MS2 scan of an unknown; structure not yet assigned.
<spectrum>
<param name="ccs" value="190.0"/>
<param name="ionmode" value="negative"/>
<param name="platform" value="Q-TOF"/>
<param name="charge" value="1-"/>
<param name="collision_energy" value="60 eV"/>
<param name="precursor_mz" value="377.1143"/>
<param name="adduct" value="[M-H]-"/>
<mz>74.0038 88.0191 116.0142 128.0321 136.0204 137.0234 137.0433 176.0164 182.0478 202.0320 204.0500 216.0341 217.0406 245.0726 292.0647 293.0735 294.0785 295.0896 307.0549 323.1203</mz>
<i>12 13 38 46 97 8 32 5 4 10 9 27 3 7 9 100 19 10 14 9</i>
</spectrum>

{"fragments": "307.0549 C17H11N2O2S-; 202.0320 C11H5FNO2-; 137.0433 C8H9S-; 136.0204 C7H3FNO-; 128.0321 C6H4F2N-; 116.0142 C7H2NO-; 88.0191 C6H2N-; 74.0038 C5N-", "formula": "C19H20F2N2O2S", "rdbe": "10", "name": "N-(2,6-difluorophenyl)-2-[N-ethyl-1-(4,5,6,7-tetrahydro-1-benzothiophen-3-yl)formamido]acetamide", "smiles": "CCN(CC(=O)Nc1c(F)cccc1F)C(=O)c1csc2c1CCCC2"}
